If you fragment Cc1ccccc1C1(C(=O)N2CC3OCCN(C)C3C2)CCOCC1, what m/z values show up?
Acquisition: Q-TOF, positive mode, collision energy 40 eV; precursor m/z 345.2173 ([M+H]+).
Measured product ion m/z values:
["131.0863","100.0"  "105.0706","73.2"  "119.0864","60.0"  "157.1019","53.6"  "145.1021","52.1"  "175.1122","37.3"  "117.0706","35.0"  "142.0782","22.2"  "83.0494","17.3"  "143.1187","11.4"  "147.0812","10.0"  "129.0704","9.7"]
Ion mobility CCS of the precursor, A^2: 184.9
